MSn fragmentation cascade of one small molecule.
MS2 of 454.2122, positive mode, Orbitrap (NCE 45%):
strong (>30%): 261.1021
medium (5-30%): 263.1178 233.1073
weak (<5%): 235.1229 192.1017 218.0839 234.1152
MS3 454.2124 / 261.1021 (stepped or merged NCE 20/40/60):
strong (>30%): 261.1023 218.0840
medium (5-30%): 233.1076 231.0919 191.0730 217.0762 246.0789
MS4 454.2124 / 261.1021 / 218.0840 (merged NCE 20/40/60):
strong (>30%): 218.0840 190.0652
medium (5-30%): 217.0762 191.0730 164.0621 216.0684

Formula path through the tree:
C28H28N3O3+, minus C11H15NO2 gives C17H13N2O+, minus C2H3O gives C15H10N2+
- Adduct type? [M+H]+
- Formula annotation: C28H27N3O3
- Record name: SIS3 free base
- Give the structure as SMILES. COc1cc2c(cc1OC)CN(C(=O)C=Cc1c(-c3ccccc3)n(C)c3ncccc13)CC2
